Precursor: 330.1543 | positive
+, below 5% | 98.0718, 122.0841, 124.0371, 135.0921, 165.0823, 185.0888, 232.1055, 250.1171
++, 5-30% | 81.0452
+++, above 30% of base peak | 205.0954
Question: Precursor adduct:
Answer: [M+H]+
Question: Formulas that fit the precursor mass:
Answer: C14H18F3N5O (+2.1 ppm), C10H25FN5O2PS (+6.0 ppm), C19H23NO2S (+6.3 ppm), C10H25Cl2N7O (-8.3 ppm), C13H20FN5O4 (-8.8 ppm); 38 CHNOPSFCl formulas within 10 ppm
Question: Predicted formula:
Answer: C14H18F3N5O
Question: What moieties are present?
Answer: amide, imidazole, pyrazole, trifluoromethyl
Question: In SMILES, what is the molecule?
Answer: Cc1nn(CC(F)(F)F)c(C)c1C(C)C(=O)NCc1ncc[nH]1
Question: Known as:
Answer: 2-[3,5-dimethyl-1-(2,2,2-trifluoroethyl)-1H-pyrazol-4-yl]-N-[(1H-imidazol-2-yl)methyl]propanamide
Question: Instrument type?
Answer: Bruker timsTOF Pro 2
Question: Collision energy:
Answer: 40 eV
Question: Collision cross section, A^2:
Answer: 174.6
